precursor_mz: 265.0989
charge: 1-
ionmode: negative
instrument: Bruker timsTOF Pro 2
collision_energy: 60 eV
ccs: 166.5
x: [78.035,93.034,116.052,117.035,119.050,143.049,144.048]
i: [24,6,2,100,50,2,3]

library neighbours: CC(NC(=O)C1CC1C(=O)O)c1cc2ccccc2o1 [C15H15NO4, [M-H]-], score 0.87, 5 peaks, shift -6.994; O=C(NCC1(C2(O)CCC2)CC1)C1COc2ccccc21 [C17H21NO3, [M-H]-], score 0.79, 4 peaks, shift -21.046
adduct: [M-H]-
neutral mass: 266.1055
formula: C16H14N2O2
rdbe: 11
smiles: CC(NC(=O)c1ccncc1)c1cc2ccccc2o1
